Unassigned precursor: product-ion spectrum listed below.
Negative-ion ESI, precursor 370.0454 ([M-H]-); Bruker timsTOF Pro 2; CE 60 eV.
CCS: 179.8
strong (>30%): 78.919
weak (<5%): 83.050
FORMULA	C16H19BrFNO3
SMILES	CC(CC(=O)O)CC(=O)N1CCCC1c1cc(F)cc(Br)c1
NAME	5-[2-(3-bromo-5-fluorophenyl)pyrrolidin-1-yl]-3-methyl-5-oxopentanoic acid
